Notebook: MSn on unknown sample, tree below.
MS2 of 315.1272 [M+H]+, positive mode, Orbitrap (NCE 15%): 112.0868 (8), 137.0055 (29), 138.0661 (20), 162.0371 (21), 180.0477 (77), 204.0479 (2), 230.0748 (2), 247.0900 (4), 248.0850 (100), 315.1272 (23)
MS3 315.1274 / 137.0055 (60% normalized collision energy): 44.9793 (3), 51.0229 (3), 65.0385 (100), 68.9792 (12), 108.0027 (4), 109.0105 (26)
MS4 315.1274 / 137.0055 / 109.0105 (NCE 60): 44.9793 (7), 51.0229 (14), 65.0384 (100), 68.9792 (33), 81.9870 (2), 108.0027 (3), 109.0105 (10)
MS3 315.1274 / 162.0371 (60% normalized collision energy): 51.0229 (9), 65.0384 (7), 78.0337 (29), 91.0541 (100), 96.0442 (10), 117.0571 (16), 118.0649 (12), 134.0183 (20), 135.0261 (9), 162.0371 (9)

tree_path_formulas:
C16H19N4OS+, minus C9H14N4 gives C7H5OS+, minus CO gives C6H5S+
C16H19N4OS+, minus C7H11N3O gives C9H8NS+
Q: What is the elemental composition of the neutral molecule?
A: C16H18N4OS
Q: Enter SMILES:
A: O=C(CC(c1ccsc1)n1cccc1)NCCn1cccn1
